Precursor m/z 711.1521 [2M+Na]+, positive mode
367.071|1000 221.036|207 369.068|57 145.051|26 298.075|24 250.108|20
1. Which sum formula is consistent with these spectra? C15H15F3N2O2S
2. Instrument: Bruker timsTOF Pro 2
3. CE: 40 eV
4. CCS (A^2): 253.1
